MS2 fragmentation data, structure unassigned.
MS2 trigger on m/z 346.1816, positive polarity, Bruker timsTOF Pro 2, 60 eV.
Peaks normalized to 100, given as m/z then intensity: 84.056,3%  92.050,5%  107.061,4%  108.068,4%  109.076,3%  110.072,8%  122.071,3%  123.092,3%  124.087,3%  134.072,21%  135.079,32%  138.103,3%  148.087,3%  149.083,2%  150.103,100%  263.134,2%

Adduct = [M+H]+
Neutral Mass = 345.1736
Precursor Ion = C16H24N7S+
Fragments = 150.103 C8H12N3+; 135.079 C7H9N3+; 134.072 C7H8N3+; 110.072 C5H8N3+; 108.068 C6H8N2+
Formula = C16H23N7S
Rdbe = 9
Groups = aniline nitrogen, thioether, piperidine, pyrimidine
Smiles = Cn1cnnc1C1CCCN(c2cc(N3CCSCC3)ncn2)C1
